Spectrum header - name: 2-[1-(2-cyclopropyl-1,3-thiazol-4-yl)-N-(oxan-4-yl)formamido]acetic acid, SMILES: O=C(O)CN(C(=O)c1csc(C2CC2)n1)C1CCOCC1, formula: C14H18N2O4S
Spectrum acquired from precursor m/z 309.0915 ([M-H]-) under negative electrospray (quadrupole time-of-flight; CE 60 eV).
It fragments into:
- 83.9669 / 14
- 84.9742 / 33
- 96.9987 / 6
- 108.0447 / 4
- 111.0262 / 10
- 114.0013 / 25
- 122.0610 / 4
- 123.0139 / 4
- 124.0219 / 13
- 124.9933 / 5
- 137.0707 / 4
- 140.0169 / 9
- 146.0591 / 5
- 194.0536 / 4
- 198.0580 / 100
- 199.0747 / 4
Collision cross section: 199.9
